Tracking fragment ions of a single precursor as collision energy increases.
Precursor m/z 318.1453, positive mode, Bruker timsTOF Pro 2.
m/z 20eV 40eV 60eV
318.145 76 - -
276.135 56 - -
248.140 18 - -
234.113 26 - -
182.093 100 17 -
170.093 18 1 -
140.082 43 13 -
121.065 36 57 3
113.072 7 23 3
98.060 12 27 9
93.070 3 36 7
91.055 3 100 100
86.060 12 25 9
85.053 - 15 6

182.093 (C8H12N3O2+) is most intense at low collision energy but is overtaken by 91.055 (C7H7+) at high collision energy.
- Which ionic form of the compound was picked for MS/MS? [M+H]+
- Product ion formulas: 276.135 C14H18N3O3+, 248.140 C13H18N3O2+, 234.113 C13H16NO3+, 182.093 C8H12N3O2+, 170.093 C7H12N3O2+, 140.082 C6H10N3O+, 121.065 C8H9O+, 113.072 C5H9N2O+
- What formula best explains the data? C16H19N3O4
- Please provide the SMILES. Cc1ccc(OCC(=O)N2CCOC(c3noc(C)n3)C2)cc1
